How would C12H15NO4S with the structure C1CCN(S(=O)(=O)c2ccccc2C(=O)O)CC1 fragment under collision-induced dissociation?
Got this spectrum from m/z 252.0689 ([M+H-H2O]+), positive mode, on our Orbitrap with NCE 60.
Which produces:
strong (>30%): 95.0488 105.0331 168.9950 77.0382
medium (5-30%): 41.0384 120.0440 84.0803 104.0491 69.0694 51.0227 104.0253 132.0441 53.0383 121.0280
